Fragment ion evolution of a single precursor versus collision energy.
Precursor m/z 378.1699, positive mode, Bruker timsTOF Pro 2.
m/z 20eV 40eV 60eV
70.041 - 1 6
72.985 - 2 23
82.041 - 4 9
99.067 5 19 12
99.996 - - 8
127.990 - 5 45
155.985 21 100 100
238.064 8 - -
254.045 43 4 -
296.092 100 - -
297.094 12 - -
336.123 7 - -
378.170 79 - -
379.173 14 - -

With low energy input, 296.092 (C12H15ClN5O2+) is the prominent product ion; with high energy input, 155.985 (C6H3ClNO2+) is.
- Which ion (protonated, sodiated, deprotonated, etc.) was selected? [M+H]+
- Neutral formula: C18H24ClN5O2
- What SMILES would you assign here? c1(OC2CCCCC2)ncc(C(=O)NCc2nncn2C(C)C)cc1Cl
- Identity: 5-chloro-6-(cyclohexyloxy)-N-{[4-(propan-2-yl)-4H-1,2,4-triazol-3-yl]methyl}pyridine-3-carboxamide
